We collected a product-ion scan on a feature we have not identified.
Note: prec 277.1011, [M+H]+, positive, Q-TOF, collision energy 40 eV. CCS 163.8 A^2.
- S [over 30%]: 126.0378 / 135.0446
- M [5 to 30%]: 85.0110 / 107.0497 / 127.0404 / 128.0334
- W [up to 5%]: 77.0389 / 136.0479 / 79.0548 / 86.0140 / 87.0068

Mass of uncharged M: 276.0932
Can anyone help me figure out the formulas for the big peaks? 135.0446 C8H7O2+; 126.0378 C6H8NS+; 107.0497 C7H7O+; 77.0389 C6H5+
m/z 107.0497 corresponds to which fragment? C7H7O+
Any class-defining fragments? 77.0389 = phenyl
State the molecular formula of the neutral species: C14H16N2O2S
Functional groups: amide; phenol; benzene ring; thiazole
Report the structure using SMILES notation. C(C)(NC(=O)c1cc(C)ccc1O)c1csc(C)n1
